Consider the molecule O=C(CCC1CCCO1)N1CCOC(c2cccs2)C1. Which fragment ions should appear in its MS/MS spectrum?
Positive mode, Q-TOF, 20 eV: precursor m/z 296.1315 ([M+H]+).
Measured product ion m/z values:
m/z (Th)     Abund
296.132      0.67
278.122      0.03
170.064      0.23
152.054      0.02
127.076      1.00
109.065      0.03
85.029       0.06
81.071       0.03
CCS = 169.6
